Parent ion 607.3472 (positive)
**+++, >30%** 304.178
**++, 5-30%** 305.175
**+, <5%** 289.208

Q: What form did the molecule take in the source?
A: [2M+H]+
Q: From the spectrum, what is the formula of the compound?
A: C15H21N5O2
Q: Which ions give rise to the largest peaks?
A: 304.178 C15H22N5O2+
Q: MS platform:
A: Bruker timsTOF Pro 2
Q: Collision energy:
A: 40 eV
Q: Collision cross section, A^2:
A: 263.5
